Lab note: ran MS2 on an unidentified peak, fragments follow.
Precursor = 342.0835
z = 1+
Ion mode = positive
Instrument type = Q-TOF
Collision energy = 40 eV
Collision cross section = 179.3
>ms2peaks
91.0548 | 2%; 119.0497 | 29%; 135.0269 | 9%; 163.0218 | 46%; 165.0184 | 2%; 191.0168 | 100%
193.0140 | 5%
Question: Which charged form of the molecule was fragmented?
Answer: [M+H]+
Question: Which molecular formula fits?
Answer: C15H19NO4S2
Question: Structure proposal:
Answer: C(C(C)NC(=O)c1ccc(-c2ccc(C)o2)s1)S(=O)(=O)CC
